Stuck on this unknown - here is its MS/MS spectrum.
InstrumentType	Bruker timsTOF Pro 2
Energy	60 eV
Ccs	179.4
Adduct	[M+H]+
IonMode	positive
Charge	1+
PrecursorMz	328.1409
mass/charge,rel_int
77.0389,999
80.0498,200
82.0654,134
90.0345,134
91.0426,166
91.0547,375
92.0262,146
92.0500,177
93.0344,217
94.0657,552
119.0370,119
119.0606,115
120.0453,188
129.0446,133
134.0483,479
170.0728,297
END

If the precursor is [M+H]+, then M = 328.1409 - 1.0073 = 327.1336 Da.
Of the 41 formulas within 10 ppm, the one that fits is C16H17N5O3 (+1.5 ppm, RDBE 11).
Working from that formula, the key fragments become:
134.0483 C5H4N5+, loss of C11H14O3
129.0446 C8H5N2+, loss of C8H13N3O3
93.0344 C6H5O+, loss of C10H13N5O2
91.0547 C7H7+, loss of C9H11N5O3
77.0389 C6H5+, loss of C10H13N5O3; phenyl
Assign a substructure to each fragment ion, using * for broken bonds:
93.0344 *Oc1ccccc1*
77.0389 *c1ccccc1*
Everything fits COc1ccccc1-c1noc(-c2cn(CC3(C)COC3)nn2)n1, a C16H17N5O3 molecule.
Closely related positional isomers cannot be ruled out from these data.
